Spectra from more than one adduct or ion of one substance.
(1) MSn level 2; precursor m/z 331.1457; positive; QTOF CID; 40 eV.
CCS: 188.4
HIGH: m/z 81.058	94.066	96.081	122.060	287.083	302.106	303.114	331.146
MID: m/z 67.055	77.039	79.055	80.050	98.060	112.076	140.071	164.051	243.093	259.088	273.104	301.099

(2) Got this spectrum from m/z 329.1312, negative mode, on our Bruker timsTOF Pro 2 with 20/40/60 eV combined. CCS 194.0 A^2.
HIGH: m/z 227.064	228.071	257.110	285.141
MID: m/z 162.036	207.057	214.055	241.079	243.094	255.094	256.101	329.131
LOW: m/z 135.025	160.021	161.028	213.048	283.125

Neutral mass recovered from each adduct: 330.1384 from 331.1457 as [M+H]+, 330.1385 from 329.1312 as [M-H]-.
- So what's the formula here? C18H19FN2O3
- Major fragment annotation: from the [M+H]+ precursor, 303.114 C16H16FN2O3+, 302.106 C16H15FN2O3+, 287.083 C15H12FN2O3+, 259.088 C14H12FN2O2+, 243.093 C14H12FN2O+
- Putative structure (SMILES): CCOc1ccc(C=Cc2ncc(C(=O)O)c(C(C)C)n2)cc1F
